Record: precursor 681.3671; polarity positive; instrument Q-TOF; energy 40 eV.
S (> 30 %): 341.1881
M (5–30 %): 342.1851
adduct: [2M+H]+
formula: C18H21FN6
fragments: 341.1881 C18H22FN6+
